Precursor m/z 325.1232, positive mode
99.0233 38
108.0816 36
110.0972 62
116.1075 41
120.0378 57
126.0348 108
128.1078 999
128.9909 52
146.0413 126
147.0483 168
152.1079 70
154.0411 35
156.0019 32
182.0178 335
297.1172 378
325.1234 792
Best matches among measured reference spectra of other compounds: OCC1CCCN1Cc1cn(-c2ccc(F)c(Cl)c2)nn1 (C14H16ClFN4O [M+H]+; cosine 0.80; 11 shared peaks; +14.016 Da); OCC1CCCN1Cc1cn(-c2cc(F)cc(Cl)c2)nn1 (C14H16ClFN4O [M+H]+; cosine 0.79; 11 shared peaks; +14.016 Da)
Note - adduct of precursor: [M+H]+
Candidate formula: C15H18ClFN4O
SMILES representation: OCC1CCN(Cc2cn(-c3ccc(F)c(Cl)c3)nn2)CC1
Which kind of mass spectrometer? Bruker timsTOF Pro 2
CE: stepped 20/40/60 eV
Collision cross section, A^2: 179.8
